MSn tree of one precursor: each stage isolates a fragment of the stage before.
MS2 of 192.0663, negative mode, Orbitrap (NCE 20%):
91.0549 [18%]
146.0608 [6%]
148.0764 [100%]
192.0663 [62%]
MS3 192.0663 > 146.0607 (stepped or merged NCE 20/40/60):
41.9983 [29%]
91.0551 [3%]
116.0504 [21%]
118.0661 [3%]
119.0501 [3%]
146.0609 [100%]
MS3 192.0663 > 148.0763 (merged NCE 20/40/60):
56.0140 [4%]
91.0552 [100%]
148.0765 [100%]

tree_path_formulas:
C10H10NO3- -(CH2O2)-> C9H8NO-
C10H10NO3- -(CO2)-> C9H10NO-
What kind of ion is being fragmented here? [M-H]-
Assigned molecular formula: C10H11NO3
Enter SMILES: Cc1cccc(C(=O)NCC(=O)O)c1
Substance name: 3-Methylhippuric acid
